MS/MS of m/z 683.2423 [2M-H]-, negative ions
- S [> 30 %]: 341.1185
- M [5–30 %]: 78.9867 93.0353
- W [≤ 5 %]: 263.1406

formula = C15H22N2O5S
smiles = c1(C(=O)O)cccc(OCCN2CCN(S(C)(=O)=O)C(C)C2)c1
name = 3-{2-[(3R)-4-methanesulfonyl-3-methylpiperazin-1-yl]ethoxy}benzoic acid
instrument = Bruker timsTOF Pro 2
collision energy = 60 eV
ccs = 250.0
